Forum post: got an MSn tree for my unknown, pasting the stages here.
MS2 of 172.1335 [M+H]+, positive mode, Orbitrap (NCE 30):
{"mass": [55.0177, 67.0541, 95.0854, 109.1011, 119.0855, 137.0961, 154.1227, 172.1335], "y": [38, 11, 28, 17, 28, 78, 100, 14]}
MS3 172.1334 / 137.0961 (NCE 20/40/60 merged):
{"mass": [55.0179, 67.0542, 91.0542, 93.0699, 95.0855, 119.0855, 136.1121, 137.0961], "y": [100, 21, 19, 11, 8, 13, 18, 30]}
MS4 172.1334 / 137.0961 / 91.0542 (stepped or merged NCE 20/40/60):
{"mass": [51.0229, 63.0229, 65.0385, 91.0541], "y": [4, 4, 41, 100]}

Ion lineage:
C9H18NO2+, minus H5NO gives C9H13O+, minus C2H6O gives C7H7+
Based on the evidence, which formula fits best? C9H17NO2
Candidate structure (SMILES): C(N)C1(CC(=O)O)CCCCC1
State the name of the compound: gabapentin
